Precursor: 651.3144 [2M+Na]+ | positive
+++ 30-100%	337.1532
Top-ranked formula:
C18H22N2O3
Instrument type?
Bruker timsTOF Pro 2
CE:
20/40/60 eV combined
CCS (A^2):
281.8
